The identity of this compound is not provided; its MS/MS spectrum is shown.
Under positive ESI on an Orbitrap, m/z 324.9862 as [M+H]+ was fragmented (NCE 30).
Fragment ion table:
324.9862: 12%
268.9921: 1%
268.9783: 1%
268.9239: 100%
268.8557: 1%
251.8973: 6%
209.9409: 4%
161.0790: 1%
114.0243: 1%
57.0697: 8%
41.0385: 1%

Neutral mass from [M+H]+: 324.9862 - 1.0073 = 323.9789 Da.
The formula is C9H13IN2OS (-1.3 ppm, RDBE 4).
Formulas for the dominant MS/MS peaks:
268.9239 C5H6IN2OS+, loss of butene (C4H8)
251.8973 C5H3INOS+, loss of C4H11N
57.0697 C4H9+, loss of C5H5IN2OS; butyl cation
Portions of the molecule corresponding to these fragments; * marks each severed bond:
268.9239 *Sc1nc(=O)c(I)c(C)[nH]1
57.0697 *CCCC
Record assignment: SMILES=CCCCSc1nc(=O)c(I)c(C)[nH]1; formula=C9H13IN2OS
